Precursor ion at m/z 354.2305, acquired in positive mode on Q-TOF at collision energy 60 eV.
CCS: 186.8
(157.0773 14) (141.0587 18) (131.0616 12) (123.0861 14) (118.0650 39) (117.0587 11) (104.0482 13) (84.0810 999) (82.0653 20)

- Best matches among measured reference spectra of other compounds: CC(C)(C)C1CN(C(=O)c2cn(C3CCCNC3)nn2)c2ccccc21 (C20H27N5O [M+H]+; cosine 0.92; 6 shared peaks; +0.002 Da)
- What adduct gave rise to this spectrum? [M+NH4]+
- Monoisotopic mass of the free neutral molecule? 336.1984
- Formula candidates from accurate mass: C16H32O5S (-1.1 ppm), C17H28N4OS (-5.1 ppm), C12H25F5N4O (+5.4 ppm), C10H22F2N10O (+6.1 ppm), C13H21FN10 (+9.5 ppm); 27 CHNOPSFCl formulas within 10 ppm
- Assigned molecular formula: C17H28N4OS
- Annotated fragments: 84.0810 C5H10N+
- Determine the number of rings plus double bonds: 6
- functional_groups: tertiary amine; piperidine; morpholine
- Molecular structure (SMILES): C1(CN2CC(C)OC(C)C2)CCN(c2nnc(C3CC3)s2)CC1
